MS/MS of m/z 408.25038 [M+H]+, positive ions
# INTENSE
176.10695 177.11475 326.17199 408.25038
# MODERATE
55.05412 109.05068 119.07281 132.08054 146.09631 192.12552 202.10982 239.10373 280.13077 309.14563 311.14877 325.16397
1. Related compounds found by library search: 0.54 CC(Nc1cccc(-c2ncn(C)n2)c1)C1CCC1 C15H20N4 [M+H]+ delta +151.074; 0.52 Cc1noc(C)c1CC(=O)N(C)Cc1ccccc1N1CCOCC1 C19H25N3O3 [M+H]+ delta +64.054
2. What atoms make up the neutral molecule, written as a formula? C22H29N7O
3. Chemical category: Organoheterocyclic compounds > Oxazinanes > Morpholines
4. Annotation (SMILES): Cc1cc(N2CCOCC2)ccc1Nc1nc(NC2CCCCC2)c2[nH]cnc2n1
5. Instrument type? Orbitrap ID-X
6. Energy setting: merged NCE 20/60
